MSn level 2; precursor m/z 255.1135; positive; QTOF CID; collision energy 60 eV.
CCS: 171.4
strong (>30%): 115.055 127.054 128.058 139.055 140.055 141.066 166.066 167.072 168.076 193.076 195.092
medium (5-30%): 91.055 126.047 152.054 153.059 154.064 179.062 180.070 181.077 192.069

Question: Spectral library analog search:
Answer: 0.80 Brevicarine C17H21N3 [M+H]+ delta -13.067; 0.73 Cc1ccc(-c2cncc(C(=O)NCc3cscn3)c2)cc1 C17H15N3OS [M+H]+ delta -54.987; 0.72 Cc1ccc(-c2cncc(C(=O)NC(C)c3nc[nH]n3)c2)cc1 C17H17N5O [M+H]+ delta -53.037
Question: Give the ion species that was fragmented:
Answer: [M+H]+
Question: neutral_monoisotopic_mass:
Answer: 254.1055
Question: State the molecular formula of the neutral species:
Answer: C15H14N2O2
Question: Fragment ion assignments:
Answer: 195.092 C13H11N2+; 193.076 C13H9N2+; 115.055 C9H7+
Question: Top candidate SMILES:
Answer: COC(=O)c1ccc(C=C(C)c2cnccn2)cc1
